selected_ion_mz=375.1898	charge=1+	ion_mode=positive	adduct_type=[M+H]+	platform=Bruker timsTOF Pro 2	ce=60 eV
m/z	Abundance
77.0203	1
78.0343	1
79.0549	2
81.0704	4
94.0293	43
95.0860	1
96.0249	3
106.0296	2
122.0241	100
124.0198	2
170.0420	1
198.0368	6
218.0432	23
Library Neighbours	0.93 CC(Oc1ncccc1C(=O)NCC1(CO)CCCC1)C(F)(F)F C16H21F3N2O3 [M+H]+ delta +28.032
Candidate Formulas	C18H25F3N2O3 (+2.1 ppm), C12H28ClFN6O4 (-5.2 ppm), C17H33ClF2O2S (-8.7 ppm); 76 CHNOPSFCl formulas within 10 ppm
Formula	C18H25F3N2O3
Fragments	218.0432 C9H7F3NO2+; 122.0241 C6H4NO2+; 81.0704 C6H9+
Smiles	C(=O)(NCC1(CCO)CCCCC1)c1cccnc1OC(C)C(F)(F)F
Name	N-{[1-(2-hydroxyethyl)cyclohexyl]methyl}-2-[(1,1,1-trifluoropropan-2-yl)oxy]pyridine-3-carboxamide
